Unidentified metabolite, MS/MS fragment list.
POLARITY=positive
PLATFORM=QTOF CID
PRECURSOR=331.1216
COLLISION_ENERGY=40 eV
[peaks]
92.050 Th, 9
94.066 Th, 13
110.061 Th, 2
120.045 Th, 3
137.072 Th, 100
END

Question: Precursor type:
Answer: [M+H]+
Question: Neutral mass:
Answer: 330.1135
Question: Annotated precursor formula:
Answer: C18H20ClN2O2+
Question: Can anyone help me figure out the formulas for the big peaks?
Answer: 137.072 C7H9N2O+, 94.066 C6H8N+, 92.050 C6H6N+
Question: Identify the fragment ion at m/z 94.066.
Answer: C6H8N+
Question: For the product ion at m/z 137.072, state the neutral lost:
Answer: C11H11ClO
Question: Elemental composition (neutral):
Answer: C18H19ClN2O2
Question: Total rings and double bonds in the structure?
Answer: 10
Question: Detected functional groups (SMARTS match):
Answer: amide; benzene ring; pyridine; aryl chloride
Question: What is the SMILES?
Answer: Cc1ccc(C(=O)NC2(c3ccc(Cl)cc3)CCOCC2)cn1
